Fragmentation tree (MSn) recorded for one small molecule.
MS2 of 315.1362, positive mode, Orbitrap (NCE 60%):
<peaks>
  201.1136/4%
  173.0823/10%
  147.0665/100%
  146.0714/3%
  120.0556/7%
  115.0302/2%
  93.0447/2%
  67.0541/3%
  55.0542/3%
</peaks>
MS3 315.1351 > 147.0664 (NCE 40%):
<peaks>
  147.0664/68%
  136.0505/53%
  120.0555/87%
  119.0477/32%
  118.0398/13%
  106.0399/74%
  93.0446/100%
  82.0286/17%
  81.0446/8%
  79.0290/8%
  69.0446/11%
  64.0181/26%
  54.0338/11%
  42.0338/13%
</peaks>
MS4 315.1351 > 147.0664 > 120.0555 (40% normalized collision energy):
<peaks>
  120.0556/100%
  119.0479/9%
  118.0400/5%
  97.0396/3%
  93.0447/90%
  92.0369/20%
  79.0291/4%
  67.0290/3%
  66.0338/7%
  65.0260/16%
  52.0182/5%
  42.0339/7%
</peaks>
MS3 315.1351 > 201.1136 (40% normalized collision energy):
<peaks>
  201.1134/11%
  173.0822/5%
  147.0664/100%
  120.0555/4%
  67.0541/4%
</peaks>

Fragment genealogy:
C15H16FN6O+ -(C8H9FN2O)-> C7H7N4+ -(CHN)-> C6H6N3+
C15H16FN6O+ -(C4H3FN2O)-> C11H13N4+
1. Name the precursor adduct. [M+H]+
2. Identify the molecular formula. C15H15FN6O
3. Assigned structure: Fc1cnc(OC2CCN(c3nccn4nccc34)CC2)nc1
